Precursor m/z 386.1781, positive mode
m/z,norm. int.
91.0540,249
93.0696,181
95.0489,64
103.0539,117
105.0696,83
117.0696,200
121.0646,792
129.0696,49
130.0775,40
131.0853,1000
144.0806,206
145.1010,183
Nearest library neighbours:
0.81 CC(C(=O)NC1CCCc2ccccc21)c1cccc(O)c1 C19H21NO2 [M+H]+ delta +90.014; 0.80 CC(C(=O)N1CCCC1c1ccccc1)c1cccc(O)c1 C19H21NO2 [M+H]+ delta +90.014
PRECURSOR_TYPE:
[M+H]+
Which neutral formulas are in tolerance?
C22H27NO3S (-0.9 ppm), C20H21F2N5O (-1.5 ppm), C15H21F6N5 (+1.8 ppm), C19H28FNO4S (-3.9 ppm); 36 CHNOPSFCl formulas within 5 ppm
Chemical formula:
C22H27NO3S
Which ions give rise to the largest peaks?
145.1010 C11H13+, 144.0806 C10H10N+, 131.0853 C10H11+, 117.0696 C9H9+, 105.0696 C8H9+, 103.0539 C8H7+, 93.0696 C7H9+, 91.0540 C7H7+
Rings/DBs:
10
Enter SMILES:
c1cc(C(C)NC(=O)C2(c3cccc(C)c3)CCC2)ccc1S(=O)(=O)CC
Instrument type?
Orbitrap ID-X
CE:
NCE 60
